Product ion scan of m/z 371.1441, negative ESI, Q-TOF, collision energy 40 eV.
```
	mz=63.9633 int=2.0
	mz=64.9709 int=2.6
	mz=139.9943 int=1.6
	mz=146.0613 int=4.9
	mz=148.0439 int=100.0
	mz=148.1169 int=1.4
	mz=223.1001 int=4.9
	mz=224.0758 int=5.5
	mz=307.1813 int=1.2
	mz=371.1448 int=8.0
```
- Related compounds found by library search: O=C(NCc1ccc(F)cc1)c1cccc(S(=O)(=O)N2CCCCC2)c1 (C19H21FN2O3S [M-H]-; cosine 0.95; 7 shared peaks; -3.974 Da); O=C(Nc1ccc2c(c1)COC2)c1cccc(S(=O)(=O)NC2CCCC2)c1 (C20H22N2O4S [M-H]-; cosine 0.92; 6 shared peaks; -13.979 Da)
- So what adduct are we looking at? [M-H]-
- What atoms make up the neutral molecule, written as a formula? C20H24N2O3S
- MS2 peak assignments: 224.0758 C11H14NO2S-; 223.1001 C15H13NO-; 148.0439 C5H10NO2S-
- Identify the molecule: 3-(cyclopentylsulfamoyl)-N-(2,3-dimethylphenyl)benzamide
- SMILES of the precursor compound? Cc1cccc(NC(=O)c2cccc(S(=O)(=O)NC3CCCC3)c2)c1C
